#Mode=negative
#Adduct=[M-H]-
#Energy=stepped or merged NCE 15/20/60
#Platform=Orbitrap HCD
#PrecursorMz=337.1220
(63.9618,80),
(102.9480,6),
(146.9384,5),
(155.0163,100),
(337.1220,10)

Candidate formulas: C14H24FO6P (-0.5 ppm), C16H22N2O4S (-2.2 ppm), C10H21F3N2O7 (-2.4 ppm); 34 CHNOPSFCl formulas within 5 ppm
Based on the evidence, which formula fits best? C16H22N2O4S
Lost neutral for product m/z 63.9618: C16H21N2O2
In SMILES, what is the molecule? CC(=O)NCC(=O)N1CCC(S(=O)(=O)Cc2ccccc2)CC1
